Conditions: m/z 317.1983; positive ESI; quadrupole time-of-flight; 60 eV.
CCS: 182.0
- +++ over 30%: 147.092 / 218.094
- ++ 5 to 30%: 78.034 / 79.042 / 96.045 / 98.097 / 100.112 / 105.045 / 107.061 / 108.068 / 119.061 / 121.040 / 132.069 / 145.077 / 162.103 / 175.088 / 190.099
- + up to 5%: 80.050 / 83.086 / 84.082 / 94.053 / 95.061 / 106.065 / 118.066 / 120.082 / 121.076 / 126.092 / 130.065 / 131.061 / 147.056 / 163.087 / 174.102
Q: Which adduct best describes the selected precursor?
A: [M+H]+
Q: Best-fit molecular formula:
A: C17H24N4O2
Q: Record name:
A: 3-ethyl-N-[2-oxo-1-(pyridin-3-yl)piperidin-3-yl]pyrrolidine-1-carboxamide
Q: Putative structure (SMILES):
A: CCC1CCN(C(=O)NC2CCCN(c3cccnc3)C2=O)C1
